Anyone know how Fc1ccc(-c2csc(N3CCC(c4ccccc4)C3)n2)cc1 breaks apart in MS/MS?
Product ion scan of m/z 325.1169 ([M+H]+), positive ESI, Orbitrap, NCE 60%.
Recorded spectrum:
91.0542 19 C7H7+
109.0448 6 C7H6F+
116.0621 3 C9H8+
129.0699 5 C10H9+
131.0856 12 C10H11+
153.0169 14
165.0171 3
180.0279 10 C9H7FNS+
195.0388 3 C9H8FN2S+
207.0388 100 C10H8FN2S+
325.1170 3 C19H18FN2S+
